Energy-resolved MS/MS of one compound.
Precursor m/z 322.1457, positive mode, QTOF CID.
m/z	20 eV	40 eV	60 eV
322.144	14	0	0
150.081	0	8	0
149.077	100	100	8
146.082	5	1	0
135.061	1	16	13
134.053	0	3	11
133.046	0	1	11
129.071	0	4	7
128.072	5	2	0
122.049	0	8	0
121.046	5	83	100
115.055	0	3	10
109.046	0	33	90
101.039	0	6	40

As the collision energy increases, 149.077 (C10H10F+) gives way to 121.046 (C8H6F+) as the dominant ion.
{"adduct": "[M+H]+", "fragments": "149.077 C10H10F+; 135.061 C9H8F+; 134.053 C9H7F+; 133.046 C9H6F+; 121.046 C8H6F+; 109.046 C7H6F+", "formula": "C17H20FNO4", "smiles": "O=C(O)CC1CN(C(=O)C2(c3ccc(F)cc3)CCC2)CCO1"}
